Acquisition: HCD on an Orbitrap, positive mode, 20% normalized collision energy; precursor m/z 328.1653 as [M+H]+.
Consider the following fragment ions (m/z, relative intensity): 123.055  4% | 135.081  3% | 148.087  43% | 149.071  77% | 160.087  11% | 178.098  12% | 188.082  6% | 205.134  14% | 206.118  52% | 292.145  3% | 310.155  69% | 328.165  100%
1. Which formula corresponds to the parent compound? C18H21N3O3
2. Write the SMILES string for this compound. Cc1ccc(OCC(=O)NCCNC(=O)c2ccccn2)cc1C
